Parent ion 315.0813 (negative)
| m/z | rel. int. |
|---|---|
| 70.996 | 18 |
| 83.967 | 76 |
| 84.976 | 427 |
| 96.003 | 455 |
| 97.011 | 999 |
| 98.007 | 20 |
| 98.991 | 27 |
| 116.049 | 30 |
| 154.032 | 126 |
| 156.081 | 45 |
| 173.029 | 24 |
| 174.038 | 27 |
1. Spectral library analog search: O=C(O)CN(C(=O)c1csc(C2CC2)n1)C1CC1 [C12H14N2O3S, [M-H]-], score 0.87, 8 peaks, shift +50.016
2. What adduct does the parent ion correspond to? [M-H]-
3. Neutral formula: C16H16N2O3S
4. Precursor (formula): C16H15N2O3S-
5. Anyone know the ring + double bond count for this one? 10
6. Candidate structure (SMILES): Cc1ccccc1-c1nc(C(=O)N(CC(=O)O)C2CC2)cs1
7. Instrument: Bruker timsTOF Pro 2
8. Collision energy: 60 eV
9. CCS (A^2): 181.1
